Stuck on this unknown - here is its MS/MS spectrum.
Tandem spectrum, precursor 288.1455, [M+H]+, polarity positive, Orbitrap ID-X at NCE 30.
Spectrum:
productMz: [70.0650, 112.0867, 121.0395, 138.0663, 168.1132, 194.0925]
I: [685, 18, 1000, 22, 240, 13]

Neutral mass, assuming [M+H]+: 288.1455 - 1.0073 = 287.1382 Da.
A 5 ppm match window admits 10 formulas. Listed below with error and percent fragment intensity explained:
C14H17N5O2 0.0 ppm, 100%
C11H21ClF3N3 +2.1 ppm, 85%
C9H18ClN9 +3.0 ppm, 88%
C8H23Cl2N7 -3.4 ppm, 52%
C11H18FN5O3 -4.0 ppm, 100%
Tied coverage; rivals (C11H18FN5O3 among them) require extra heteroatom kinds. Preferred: C14H17N5O2, 0.0 ppm, RDBE 9.
Given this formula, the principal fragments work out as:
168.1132 C8H14N3O+, loss of C6H4N2O
121.0395 C6H5N2O+, loss of C8H13N3O
70.0650 C4H8N+, loss of C10H10N4O2; pyrrolinium (proline/pyrrolidine immonium)
This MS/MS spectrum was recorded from CCc1nc(C2CCCN2C(=O)Nc2ccncc2)no1, which has the formula C14H17N5O2.
